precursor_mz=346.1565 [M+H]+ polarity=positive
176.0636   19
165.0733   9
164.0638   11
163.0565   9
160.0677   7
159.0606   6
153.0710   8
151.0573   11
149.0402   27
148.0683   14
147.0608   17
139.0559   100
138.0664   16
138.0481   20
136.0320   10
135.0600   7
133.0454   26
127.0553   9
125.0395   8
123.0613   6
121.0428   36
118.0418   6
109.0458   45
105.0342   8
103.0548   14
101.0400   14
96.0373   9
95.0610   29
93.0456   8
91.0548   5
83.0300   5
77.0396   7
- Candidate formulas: C18H20FN3O3 (+1.0 ppm), C13H29ClNO5P (+5.9 ppm), C13H26F3N3S2 (-8.1 ppm); 56 CHNOPSFCl formulas within 10 ppm
- Composition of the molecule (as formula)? C18H20FN3O3
- Resolved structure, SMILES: COc1cccc(C2(NC(=O)c3ccc(C)nn3)CCOCC2)c1F
- Which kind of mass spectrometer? Bruker timsTOF Pro 2
- Collision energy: 60 eV
- Collision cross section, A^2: 188.5
